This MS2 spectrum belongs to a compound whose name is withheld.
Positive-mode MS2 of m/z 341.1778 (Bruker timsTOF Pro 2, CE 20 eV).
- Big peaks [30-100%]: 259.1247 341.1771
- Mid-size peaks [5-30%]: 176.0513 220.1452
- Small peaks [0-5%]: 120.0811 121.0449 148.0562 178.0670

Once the [M+H]+ adduct is accounted for, M = 341.1778 - 1.0073 = 340.1705 Da.
Mass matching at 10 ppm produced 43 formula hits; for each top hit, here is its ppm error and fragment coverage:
C16H22F2N4O2 -1.6 ppm, 100%
C19H21FN4O +1.7 ppm, 100%
C11H20N10O3 -4.3 ppm, 100%
C12H18F2N10 +6.3 ppm, 100%
Coverage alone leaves C19H21FN4O and C11H20N10O3 tied. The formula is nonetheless C19H21FN4O (+1.7 ppm, RDBE 11).
Fragment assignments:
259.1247 C15H16FN2O+, loss of C4H6N2
176.0513 C10H7FNO+, loss of C9H15N3
Cleavage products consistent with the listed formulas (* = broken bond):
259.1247 *CC1CCCN1Cc1coc(-c2cccc(F)c2)n1
176.0513 *Cc1coc(-c2cccc(F)c2)n1
Our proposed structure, Cc1cnn(CC2CCCN2Cc2coc(-c3cccc(F)c3)n2)c1, matches the formula C19H21FN4O.
